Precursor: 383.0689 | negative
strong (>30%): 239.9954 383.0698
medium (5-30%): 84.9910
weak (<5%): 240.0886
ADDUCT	[M-H]-
NEUTRAL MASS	384.0755
FORMULA	C17H15F3N2O3S
FRAGMENTS	239.9954 C7H5F3NO3S-, 84.9910 CF3O-
GROUPS	sulfonamide, benzene ring, indole, trifluoromethyl
SMILES	O=S(=O)(NCCc1c[nH]c2ccccc12)c1ccccc1OC(F)(F)F
INSTRUMENT	Bruker timsTOF Pro 2
COLLISION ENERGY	20 eV
CCS	182.2
